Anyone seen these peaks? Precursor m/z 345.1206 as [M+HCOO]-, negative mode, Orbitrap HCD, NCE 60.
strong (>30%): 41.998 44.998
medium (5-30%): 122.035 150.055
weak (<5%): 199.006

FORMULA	C15H16N4O3
SMILES	COc1cccc(C(=O)NCCNC(=O)c2cnccn2)c1
NAME	N-(2-{[(3-methoxyphenyl)carbonyl]amino}ethyl)pyrazine-2-carboxamide
